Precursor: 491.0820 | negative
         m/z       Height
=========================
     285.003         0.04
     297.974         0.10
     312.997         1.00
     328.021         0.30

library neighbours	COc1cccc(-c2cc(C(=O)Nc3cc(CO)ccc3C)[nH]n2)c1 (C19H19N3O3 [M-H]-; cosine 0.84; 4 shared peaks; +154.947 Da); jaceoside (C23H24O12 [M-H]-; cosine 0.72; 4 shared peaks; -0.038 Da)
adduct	[M-H]-
formula	C22H20O13
fragments	328.021 C16H8O8-; 312.997 C15H5O8-; 285.003 C14H5O7-
class	Hydrolyzable tannins
np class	Shikimates and Phenylpropanoids > Coumarins
smiles	C1(Oc2cc3c(=O)oc4c(OC)c(O)cc5c(=O)oc(c2OC)c3c45)OC(CO)C(O)C(O)C1O
name	3,3'-Di-O-Methylellagic Acid 4'-Glucoside
reported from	Tamarix senegalensis, Tamarix nilotica, among others
instrument	Orbitrap ID-X
collision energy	NCE 45
